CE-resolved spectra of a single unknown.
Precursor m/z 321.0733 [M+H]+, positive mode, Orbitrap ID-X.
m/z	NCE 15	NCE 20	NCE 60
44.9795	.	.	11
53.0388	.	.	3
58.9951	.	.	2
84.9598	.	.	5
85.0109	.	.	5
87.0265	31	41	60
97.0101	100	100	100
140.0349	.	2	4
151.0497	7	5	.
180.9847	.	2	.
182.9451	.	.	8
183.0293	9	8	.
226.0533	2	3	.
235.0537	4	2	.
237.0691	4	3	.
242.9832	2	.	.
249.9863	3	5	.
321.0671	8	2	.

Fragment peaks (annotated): 97.0101 C5H5S+; 87.0265 C4H7S+; 44.9795 CHS+. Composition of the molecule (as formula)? C15H16N2O2S2. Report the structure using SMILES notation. C1(Oc2ncccc2C(=O)NCc2cccs2)CCSC1.
